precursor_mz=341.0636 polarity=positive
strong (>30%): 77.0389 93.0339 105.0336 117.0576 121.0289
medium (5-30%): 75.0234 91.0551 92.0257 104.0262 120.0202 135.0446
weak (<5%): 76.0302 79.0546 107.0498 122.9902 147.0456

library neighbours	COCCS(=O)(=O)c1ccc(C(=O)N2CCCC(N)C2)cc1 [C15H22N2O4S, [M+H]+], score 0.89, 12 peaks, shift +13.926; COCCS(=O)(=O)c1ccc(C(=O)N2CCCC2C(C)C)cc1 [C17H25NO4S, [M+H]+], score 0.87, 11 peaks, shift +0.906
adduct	[M+H]+
neutral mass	340.0551
candidate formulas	C14H16N2O4S2 (+3.5 ppm), C10H16N2O9S (-3.9 ppm), C14H8F4N4O2 (-5.9 ppm); 120 CHNOPSFCl formulas within 10 ppm
formula	C14H16N2O4S2
groups	amide, sulfone, methoxy, benzene ring, thiazole
smiles	COCCS(=O)(=O)c1ccc(C(=O)N(C)c2nccs2)cc1
name	4-(2-methoxyethanesulfonyl)-N-methyl-N-(1,3-thiazol-2-yl)benzamide
instrument	Bruker timsTOF Pro 2
collision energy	60 eV
ccs	181.2
